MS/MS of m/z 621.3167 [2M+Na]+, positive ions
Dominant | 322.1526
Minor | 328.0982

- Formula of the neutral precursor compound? C17H21N3O2
- Which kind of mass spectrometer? Bruker timsTOF Pro 2
- Which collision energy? stepped 20/40/60 eV
- Collision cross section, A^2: 248.1
